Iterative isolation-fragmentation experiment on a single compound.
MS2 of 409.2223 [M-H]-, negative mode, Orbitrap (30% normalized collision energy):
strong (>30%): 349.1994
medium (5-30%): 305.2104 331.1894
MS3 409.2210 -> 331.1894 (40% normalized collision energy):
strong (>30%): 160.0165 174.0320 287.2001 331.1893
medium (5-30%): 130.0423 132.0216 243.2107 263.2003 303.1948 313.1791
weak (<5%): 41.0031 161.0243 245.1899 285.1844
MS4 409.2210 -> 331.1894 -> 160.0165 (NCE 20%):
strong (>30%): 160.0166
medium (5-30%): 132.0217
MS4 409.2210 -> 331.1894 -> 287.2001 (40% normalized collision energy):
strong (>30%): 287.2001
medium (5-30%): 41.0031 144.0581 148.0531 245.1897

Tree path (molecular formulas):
C22H33O7- -(C2H6O3)-> C20H27O4- -(C11H23O)-> C9H4O3-
C22H33O7- -(C2H6O3)-> C20H27O4- -(CO2)-> C19H27O2-
formula	C22H34O7
class	Fatty alcohols
np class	Shikimates and Phenylpropanoids > Phenolic acids (C6-C1) > Simple phenolic acids
name	2-[(2R,12S)-2-acetyloxy-12-hydroxytridecyl]-4,6-dihydroxybenzoic acid
smiles	CC(=O)OC(CCCCCCCCCC(C)O)Cc1cc(O)cc(O)c1C(=O)O
